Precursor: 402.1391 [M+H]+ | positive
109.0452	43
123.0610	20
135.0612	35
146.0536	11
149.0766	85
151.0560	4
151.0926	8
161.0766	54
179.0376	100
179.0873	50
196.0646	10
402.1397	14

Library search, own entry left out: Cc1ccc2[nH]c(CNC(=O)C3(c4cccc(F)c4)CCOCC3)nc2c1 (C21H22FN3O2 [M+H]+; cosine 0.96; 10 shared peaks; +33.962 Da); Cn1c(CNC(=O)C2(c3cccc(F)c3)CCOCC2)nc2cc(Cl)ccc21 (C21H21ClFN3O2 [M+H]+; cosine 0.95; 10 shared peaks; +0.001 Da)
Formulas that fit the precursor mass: C13H19F4N5O5 (-1.0 ppm), C21H21ClFN3O2 (+3.0 ppm), C19H17F2N5O3 (+4.7 ppm); 138 CHNOPSFCl formulas within 10 ppm
What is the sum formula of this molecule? C21H21ClFN3O2
Q: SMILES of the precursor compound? Cn1c(CNC(=O)C2(c3cccc(F)c3)CCOCC2)nc2cccc(Cl)c21
Instrument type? Bruker timsTOF Pro 2
Which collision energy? 40 eV
CCS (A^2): 192.1
